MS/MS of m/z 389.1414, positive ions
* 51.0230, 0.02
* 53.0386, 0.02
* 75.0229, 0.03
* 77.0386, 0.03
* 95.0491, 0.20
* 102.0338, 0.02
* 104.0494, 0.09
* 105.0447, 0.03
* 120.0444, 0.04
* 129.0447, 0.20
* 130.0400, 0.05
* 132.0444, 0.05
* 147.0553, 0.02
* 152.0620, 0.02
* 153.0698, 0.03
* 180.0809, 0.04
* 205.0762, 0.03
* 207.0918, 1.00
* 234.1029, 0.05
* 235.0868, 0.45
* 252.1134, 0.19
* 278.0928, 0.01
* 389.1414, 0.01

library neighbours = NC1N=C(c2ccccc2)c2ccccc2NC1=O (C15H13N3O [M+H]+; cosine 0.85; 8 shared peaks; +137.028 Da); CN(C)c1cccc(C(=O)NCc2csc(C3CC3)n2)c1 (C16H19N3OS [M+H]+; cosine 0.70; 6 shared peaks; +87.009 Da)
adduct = [M+H]+
formula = C22H17FN4O2
groups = lactam; urea; benzene ring; aryl fluoride
smiles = O=C(Nc1ccccc1F)NC1N=C(c2ccccc2)c2ccccc2NC1=O
instrument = Orbitrap ID-X, MSn scans merged into one pseudo-MS2
collision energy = merged NCE 15/20/40/60
